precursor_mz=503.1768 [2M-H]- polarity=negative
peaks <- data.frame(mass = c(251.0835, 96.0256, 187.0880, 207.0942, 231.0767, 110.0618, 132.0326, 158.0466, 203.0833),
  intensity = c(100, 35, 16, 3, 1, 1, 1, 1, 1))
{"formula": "C12H13FN2O3", "precursor_ion": "C24H25F2N4O6-", "fragments": "251.0835 C12H12FN2O3-; 207.0942 C11H12FN2O-; 187.0880 C11H11N2O-; 96.0256 C5H3FN-", "smiles": "O=C(NC1(C(=O)O)CCCC1)c1ccncc1F", "instrument": "Bruker timsTOF Pro 2", "collision_energy": "20/40/60 eV combined"}
